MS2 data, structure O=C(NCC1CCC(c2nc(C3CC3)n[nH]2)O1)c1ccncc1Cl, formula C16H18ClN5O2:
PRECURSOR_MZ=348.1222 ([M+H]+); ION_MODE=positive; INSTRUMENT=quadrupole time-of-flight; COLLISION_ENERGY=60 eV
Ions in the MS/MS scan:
Product m/z	abundance	assignment
76.019	7	C5H2N+
80.051	11	C5H6N+
84.985	35
92.050	16
107.062	8
110.072	5	C5H8N3+
111.996	100	C5H3ClN+
139.991	92	C6H3ClNO+
148.088	9
160.088	5
162.103	5	C9H12N3+
174.104	17
Ion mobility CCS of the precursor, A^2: 179.7
